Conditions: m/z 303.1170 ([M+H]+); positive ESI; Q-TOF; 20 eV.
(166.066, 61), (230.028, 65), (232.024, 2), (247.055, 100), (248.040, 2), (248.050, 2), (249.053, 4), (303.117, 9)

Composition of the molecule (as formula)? C13H19FN2O3S
Give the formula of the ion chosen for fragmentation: C13H20FN2O3S+
Write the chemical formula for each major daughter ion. 247.055 C9H12FN2O3S+, 230.028 C9H9FNO3S+, 166.066 C9H9FNO+
Connectivity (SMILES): CCC(=O)Nc1ccc(F)c(S(=O)(=O)NC(C)(C)C)c1
